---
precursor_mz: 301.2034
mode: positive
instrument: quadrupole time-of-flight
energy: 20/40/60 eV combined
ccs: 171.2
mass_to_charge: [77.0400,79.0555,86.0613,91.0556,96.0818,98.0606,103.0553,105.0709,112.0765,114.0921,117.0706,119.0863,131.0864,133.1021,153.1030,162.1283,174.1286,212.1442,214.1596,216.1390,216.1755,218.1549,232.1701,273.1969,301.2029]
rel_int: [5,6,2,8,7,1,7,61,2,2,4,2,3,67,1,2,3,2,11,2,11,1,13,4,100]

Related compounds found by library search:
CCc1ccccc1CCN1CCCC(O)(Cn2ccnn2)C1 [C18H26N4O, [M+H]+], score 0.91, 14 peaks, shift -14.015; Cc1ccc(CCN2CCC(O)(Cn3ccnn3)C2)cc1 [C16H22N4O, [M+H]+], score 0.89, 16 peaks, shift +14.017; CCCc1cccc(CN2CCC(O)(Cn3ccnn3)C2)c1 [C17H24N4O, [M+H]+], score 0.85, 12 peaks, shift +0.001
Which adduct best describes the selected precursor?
[M+H]+
Calculate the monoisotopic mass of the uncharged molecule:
300.1950
Formula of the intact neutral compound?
C17H24N4O
What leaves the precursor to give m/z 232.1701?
C2H3N3
Enter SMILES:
CCc1ccc(CCN2CCC(O)(Cn3ccnn3)C2)cc1
Any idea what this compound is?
1-[2-(4-ethylphenyl)ethyl]-3-[(1H-1,2,3-triazol-1-yl)methyl]pyrrolidin-3-ol
